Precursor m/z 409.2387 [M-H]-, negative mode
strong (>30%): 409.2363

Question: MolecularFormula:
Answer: C26H34O4
Question: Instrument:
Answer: Orbitrap ID-X
Question: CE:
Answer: NCE 20%
